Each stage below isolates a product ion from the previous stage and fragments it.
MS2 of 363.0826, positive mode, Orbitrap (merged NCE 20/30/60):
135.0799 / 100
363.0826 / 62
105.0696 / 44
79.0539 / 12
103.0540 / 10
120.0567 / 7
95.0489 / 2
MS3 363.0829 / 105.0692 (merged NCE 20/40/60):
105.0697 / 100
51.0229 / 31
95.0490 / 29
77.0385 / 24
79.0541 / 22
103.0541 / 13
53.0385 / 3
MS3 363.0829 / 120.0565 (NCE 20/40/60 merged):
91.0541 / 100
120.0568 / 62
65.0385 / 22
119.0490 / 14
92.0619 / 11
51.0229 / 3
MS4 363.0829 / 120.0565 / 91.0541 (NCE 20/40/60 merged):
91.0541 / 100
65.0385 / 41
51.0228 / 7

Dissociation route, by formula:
C17H19N2O3S2+, minus C9H10N2O3S2 gives C8H9+
C17H19N2O3S2+, minus C9H11N2O2S2 gives C8H8O+, minus CHO gives C7H7+
adduct	[M+H]+
formula	C17H18N2O3S2
smiles	COc1ccc(CCNc2nc3c(S(C)(=O)=O)cccc3s2)cc1
